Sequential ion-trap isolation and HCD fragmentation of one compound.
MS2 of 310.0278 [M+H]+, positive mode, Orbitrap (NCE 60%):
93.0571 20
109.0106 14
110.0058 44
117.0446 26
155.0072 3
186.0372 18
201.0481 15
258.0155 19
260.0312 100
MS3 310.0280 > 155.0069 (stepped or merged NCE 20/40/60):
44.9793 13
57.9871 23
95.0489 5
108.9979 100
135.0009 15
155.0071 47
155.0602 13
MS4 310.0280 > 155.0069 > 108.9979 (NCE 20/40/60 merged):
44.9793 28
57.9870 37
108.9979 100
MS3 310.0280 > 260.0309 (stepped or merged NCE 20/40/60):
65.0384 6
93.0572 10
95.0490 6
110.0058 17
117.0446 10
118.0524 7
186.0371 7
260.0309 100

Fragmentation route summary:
C13H10F2N3S2+ -(CF2)-> C12H10N3S2+
- Molecular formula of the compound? C13H9F2N3S2
- Putative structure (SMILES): FC(F)Sc1nnc(-c2cccs2)n1-c1ccccc1
